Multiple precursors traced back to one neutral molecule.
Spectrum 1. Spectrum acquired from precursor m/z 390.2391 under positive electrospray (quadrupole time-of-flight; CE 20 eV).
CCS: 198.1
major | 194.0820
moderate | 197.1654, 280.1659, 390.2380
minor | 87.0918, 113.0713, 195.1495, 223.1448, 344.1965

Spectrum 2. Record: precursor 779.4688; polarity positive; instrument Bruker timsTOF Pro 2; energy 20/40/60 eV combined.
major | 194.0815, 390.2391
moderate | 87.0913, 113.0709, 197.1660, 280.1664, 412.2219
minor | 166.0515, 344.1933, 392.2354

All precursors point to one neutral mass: 389.2318 from 390.2391 as [M+H]+; 389.2308 from 779.4688 as [2M+H]+.
Formula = C21H31N3O4
Fragments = from the [M+H]+ precursor, 280.1659 C14H22N3O3+, 223.1448 C12H19N2O2+, 197.1654 C11H21N2O+, 194.0820 C10H12NO3+, 113.0713 C5H9N2O+
Smiles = CCOC(=O)c1c(C)[nH]c(C(=O)N2CCN(C(=O)CC3CCCC3)CC2)c1C
Name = ethyl 5-[4-(2-cyclopentylacetyl)piperazine-1-carbonyl]-2,4-dimethyl-1H-pyrrole-3-carboxylate
